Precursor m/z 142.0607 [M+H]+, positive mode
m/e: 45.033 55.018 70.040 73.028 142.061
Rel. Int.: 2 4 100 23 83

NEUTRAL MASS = 141.0538
FORMULA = C5H7N3O2
FRAGMENTS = 73.028 C3H5O2+; 70.040 C2H4N3+; 55.018 C3H3O+
SMILES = O=C(O)CCn1ccnn1
INSTRUMENT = Orbitrap ID-X
COLLISION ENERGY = NCE 20
